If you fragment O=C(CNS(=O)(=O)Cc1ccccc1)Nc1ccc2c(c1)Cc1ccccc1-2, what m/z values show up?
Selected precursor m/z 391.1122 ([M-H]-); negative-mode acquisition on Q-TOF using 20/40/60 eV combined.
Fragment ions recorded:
MZ | 63.964 | 155.018 | 179.073 | 180.082 | 210.024 | 237.104 | 391.113
Abund | 4 | 14 | 2 | 47 | 5 | 100 | 43
